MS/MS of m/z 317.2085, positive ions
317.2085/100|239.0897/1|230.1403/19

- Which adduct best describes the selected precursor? [M+H]+
- Formula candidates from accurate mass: C16H24N6O (+0.2 ppm), C18H27F3O (-0.6 ppm), C15H28N2O5 (+4.4 ppm); 9 CHNOPSFCl formulas within 5 ppm
- Assigned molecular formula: C16H24N6O
- Annotate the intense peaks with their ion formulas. 230.1403 C12H16N5+
- Which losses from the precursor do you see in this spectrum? C4H9NO (morpholine) to 230.1403
- Structure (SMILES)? c1nc(N2CCC(CCN3CCOCC3)CC2)c2cn[nH]c2n1
- Which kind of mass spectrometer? Orbitrap ID-X
- Collision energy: NCE 20%
